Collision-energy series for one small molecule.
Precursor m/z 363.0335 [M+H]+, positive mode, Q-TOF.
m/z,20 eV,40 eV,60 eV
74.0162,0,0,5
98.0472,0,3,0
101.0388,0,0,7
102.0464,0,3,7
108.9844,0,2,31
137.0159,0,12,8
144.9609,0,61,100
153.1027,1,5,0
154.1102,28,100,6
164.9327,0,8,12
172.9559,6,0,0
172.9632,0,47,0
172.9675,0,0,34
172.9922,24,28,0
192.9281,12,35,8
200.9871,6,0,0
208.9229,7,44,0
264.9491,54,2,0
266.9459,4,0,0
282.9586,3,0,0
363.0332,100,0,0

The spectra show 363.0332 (C14H17Cl2N2O3S+) as the strongest signal at low energy, with 144.9609 (C6H3Cl2+) taking its place at high energy.
Q: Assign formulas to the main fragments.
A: 208.9229 C6H3Cl2O2S+, 192.9281 C6H3Cl2OS+, 164.9327 C5H3Cl2S+, 154.1102 C8H14N2O+, 144.9609 C6H3Cl2+, 108.9844 C6H2Cl+
Q: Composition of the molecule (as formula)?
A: C14H16Cl2N2O3S
Q: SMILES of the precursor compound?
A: CC(c1nc(C(C)(C)C)no1)S(=O)(=O)c1ccc(Cl)c(Cl)c1
